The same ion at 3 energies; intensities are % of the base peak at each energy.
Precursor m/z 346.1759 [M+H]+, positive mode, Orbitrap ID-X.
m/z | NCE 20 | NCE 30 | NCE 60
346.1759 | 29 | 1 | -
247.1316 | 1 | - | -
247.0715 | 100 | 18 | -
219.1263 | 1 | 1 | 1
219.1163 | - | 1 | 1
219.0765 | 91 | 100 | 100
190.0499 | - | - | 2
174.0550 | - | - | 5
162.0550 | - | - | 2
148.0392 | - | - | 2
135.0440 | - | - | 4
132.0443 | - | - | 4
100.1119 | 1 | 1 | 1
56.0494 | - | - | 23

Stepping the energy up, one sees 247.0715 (C12H11N2O4+) lose its lead to 219.0765 (C11H11N2O3+).
1. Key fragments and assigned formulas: 247.0715 C12H11N2O4+, 219.0765 C11H11N2O3+, 56.0494 C3H6N+
2. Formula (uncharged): C18H23N3O4
3. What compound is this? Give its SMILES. CC1CCN(C(=O)CN2CCN(c3ccc4c(c3)OCO4)C2=O)CC1
